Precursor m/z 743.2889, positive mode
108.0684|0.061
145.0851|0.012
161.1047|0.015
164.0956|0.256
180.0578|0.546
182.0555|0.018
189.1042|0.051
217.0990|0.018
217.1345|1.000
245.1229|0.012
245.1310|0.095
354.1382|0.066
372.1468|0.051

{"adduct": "[2M+H]+", "formula": "C20H22ClN3O2", "precursor_ion": "C40H45Cl2N6O4+", "rdbe": "11", "smiles": "C1CCC(Nc2ccc(NC(=O)CC)cc2)C(=O)N1c1ccccc1Cl", "instrument": "Bruker timsTOF Pro 2", "collision_energy": "60 eV", "ccs": "263.6"}
